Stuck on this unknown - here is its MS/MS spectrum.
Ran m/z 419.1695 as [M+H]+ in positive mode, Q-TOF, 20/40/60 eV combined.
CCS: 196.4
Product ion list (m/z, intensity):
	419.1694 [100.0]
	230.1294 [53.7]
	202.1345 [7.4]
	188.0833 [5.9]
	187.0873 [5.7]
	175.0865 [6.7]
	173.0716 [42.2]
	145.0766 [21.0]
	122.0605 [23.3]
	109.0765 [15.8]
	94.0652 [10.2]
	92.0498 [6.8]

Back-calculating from [M+H]+, 419.1695 - 1.0073 yields a neutral mass of 418.1622 Da.
Taking C21H21F3N4O2 from the 159 candidates at 10 ppm (+1.3 ppm error, RDBE 12).
Assign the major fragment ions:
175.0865 C10H11N2O+, loss of C11H11F3N2O
122.0605 C7H8NO+, loss of C14H14F3N3O
94.0652 C6H8N+, loss of C15H14F3N3O2
92.0498 C6H6N+, loss of C15H16F3N3O2
Output: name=2-[ethyl({7-methyl-4-oxo-4H-pyrido[1,2-a]pyrimidin-2-yl}methyl)amino]-N-[2-(trifluoromethyl)phenyl]acetamide; formula=C21H21F3N4O2; smiles=CCN(CC(=O)Nc1ccccc1C(F)(F)F)Cc1cc(=O)n2cc(C)ccc2n1
